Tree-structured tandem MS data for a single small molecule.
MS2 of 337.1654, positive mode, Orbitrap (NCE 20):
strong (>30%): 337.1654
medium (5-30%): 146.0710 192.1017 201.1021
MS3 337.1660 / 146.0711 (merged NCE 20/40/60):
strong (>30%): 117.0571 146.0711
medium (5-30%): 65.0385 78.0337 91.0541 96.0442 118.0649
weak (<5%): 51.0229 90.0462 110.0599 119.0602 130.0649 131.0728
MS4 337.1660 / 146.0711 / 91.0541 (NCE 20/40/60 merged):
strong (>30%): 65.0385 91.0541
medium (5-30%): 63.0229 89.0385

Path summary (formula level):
C19H21N4O2+, minus C11H13NO2 gives C8H8N3+, minus CHN3 gives C7H7+
- Adduct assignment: [M+H]+
- Which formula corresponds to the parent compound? C19H20N4O2
- Resolved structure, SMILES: Cc1ccccc1OCC(=O)NCCn1ccc(-c2ccccn2)n1
